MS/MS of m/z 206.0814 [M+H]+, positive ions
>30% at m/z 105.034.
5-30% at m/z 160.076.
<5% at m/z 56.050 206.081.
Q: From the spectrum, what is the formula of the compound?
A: C11H11NO3
Q: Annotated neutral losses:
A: CH2O2 (formic acid (or H2O + CO)) to 160.076
Q: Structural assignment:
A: O=C(O)C1CCN1C(=O)c1ccccc1
Q: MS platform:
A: Orbitrap ID-X
Q: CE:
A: NCE 20%
